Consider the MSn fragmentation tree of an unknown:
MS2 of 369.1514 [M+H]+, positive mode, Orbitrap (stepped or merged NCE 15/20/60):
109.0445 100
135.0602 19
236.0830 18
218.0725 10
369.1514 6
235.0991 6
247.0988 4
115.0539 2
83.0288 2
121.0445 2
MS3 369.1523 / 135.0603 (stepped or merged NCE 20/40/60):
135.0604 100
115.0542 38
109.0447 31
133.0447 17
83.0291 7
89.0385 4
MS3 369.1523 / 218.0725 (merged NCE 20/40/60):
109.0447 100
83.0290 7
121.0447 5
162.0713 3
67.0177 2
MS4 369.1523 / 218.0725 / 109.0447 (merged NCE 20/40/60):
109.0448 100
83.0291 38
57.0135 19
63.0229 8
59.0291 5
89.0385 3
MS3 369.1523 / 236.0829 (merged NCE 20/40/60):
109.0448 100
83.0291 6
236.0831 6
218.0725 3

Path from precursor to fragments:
C20H19F2N4O+, minus C11H11FN4O gives C9H8F+
C20H19F2N4O+, minus C9H10FN gives C11H9FN3O+, minus C4H3N3O gives C7H6F+
C20H19F2N4O+, minus C6H9F2N gives C14H10N3O+
- Determine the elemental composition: C20H18F2N4O
- SMILES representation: Cc1c(C(=O)NC2CC2c2cccc(F)c2)nnn1Cc1ccc(F)cc1
